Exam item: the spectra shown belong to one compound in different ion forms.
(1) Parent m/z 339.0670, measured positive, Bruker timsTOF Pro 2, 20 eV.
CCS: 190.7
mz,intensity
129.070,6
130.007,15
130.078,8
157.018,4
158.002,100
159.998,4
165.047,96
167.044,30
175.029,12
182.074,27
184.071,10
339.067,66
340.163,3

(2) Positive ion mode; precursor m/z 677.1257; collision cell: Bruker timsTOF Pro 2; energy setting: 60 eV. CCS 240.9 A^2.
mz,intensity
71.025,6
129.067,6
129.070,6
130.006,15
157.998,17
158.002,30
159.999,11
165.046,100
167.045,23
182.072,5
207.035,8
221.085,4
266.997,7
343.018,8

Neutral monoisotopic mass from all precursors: 338.0597 from 339.0670 as [M+H]+; 338.0592 from 677.1257 as [2M+H]+.
formula: C14H15ClN4O2S
fragments: from the [M+H]+ precursor, 182.074 C10H13ClN+, 165.047 C10H10Cl+, 158.002 C4H4N3O2S+, 130.078 C10H10+, 130.007 C3H4N3OS+
smiles: O=C(CSc1n[nH]c(=O)[nH]1)NC1CC(c2cccc(Cl)c2)C1
name: N-[3-(3-chlorophenyl)cyclobutyl]-2-[(5-oxo-4,5-dihydro-1H-1,2,4-triazol-3-yl)sulfanyl]acetamide
